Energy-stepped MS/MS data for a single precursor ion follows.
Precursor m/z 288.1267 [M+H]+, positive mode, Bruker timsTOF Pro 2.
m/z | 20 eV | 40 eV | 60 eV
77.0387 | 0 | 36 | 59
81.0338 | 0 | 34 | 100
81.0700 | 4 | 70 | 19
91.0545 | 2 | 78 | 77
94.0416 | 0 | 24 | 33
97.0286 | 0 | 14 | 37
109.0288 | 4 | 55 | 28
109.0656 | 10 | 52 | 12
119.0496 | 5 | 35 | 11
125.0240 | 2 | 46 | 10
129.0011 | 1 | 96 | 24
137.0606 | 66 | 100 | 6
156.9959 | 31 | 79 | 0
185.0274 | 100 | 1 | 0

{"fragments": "185.0274 C8H9O3S+, 137.0606 C8H9O2+, 119.0496 C8H7O+, 109.0656 C7H9O+, 91.0545 C7H7+, 77.0387 C6H5+", "formula": "C13H21NO4S", "name": "2,5-diethoxy-N-propylbenzene-1-sulfonamide", "smiles": "CCCNS(=O)(=O)c1cc(OCC)ccc1OCC"}
